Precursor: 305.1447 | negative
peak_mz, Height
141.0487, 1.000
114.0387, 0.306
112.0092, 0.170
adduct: [M-H]-
neutral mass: 306.1514
candidate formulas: C16H28Cl2O (+0.8 ppm), C15H22N4OS (+1.8 ppm), C13H27N2O2PS (-3.6 ppm), C10H22F4N4S (+6.0 ppm), C7H18F4N8O (-6.5 ppm); 25 CHNOPSFCl formulas within 10 ppm
formula: C15H22N4OS
precursor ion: C15H21N4OS-
fragments: 141.0487 C6H9N2S-, 114.0387 C5H8NS-, 112.0092 C4H4N2S-
rdbe: 7
name: 1-[(4-cyanocyclohexyl)methyl]-3-(4-ethyl-5-methyl-1,3-thiazol-2-yl)urea
smiles: CCc1nc(NC(=O)NCC2CCC(C#N)CC2)sc1C
instrument: Bruker timsTOF Pro 2
collision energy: 40 eV
ccs: 194.2
